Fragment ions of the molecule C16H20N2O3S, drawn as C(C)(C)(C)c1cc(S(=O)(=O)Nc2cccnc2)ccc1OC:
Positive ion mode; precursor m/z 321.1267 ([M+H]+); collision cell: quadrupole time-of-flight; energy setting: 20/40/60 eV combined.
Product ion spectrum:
- High: 321.127 [C16H21N2O3S+], 94.053 [C5H6N2+]
- Mid: 291.080 [C14H15N2O3S+], 93.045 [C5H5N2+], 67.042
- Low: 227.118, 227.074 [C11H15O3S+], 157.007 [C5H5N2O2S+], 105.070
CCS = 181.5
